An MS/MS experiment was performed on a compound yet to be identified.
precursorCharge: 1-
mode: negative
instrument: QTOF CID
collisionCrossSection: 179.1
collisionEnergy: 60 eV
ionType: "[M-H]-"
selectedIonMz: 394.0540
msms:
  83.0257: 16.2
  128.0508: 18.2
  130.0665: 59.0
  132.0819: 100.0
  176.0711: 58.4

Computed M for [M-H]-: 394.0540 + 1.0073 = 395.0613
Taking C16H17N3O5S2 from the 187 candidates at 10 ppm (+0.8 ppm error, RDBE 10).
Key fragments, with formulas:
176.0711 C10H10NO2-, loss of C6H6N2O3S2
132.0819 C9H10N-, loss of C7H6N2O5S2
130.0665 C9H8N-, loss of C7H8N2O5S2
128.0508 C9H6N-, loss of C7H10N2O5S2
The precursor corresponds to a C16H17N3O5S2 species with structure CC(=O)Nc1nc(C)c(S(=O)(=O)N2CCCc3cc(C(=O)O)ccc32)s1.
